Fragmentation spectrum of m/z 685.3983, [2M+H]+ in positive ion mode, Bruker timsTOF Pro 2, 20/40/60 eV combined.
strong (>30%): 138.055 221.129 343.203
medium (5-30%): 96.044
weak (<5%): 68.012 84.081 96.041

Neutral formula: C20H26N2O3
What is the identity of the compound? 4-(2,6-dimethylphenoxy)-1-(3-ethyl-5-methyl-1,2-oxazole-4-carbonyl)piperidine
Which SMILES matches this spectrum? CCc1noc(C)c1C(=O)N1CCC(Oc2c(C)cccc2C)CC1
